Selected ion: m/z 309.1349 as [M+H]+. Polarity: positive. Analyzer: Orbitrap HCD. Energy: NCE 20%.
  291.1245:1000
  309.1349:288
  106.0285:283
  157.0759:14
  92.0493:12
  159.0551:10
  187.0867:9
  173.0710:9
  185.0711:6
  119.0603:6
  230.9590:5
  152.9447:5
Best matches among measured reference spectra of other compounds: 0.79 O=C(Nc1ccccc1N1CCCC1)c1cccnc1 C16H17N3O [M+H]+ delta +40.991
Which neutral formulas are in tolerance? C10H21F4N2O2P (-0.2 ppm), C17H16N4O2 (+1.0 ppm), C14H17FN4O3 (-2.7 ppm); 18 CHNOPSFCl formulas within 5 ppm
What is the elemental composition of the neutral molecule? C17H16N4O2
Fragmentation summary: 291.1245 C17H15N4O+, 106.0285 C6H4NO+
Compound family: Azoles / Pyrazoles
Best-matching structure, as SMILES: Cc1c(NC(=O)c2cccnc2)c(=O)n(-c2ccccc2)n1C
Give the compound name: nifenazone
